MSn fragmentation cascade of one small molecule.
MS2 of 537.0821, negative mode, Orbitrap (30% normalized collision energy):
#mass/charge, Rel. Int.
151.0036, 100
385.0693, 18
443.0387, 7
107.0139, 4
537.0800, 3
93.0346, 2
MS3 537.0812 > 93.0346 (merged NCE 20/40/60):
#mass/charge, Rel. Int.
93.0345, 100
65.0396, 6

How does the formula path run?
C30H17O10- -(C24H12O9)-> C6H5O-
Precursor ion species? [M-H]-. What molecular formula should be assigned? C30H18O10. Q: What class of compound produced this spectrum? Phenylpropanoids and polyketides > Flavonoids > Biflavonoids and polyflavonoids. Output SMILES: O=c1c(-c2c(O)cc(O)c3c(=O)cc(-c4ccc(O)cc4)oc23)c(-c2ccc(O)cc2)oc2cc(O)cc(O)c12. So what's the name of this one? 3,8'-Biapigenin.
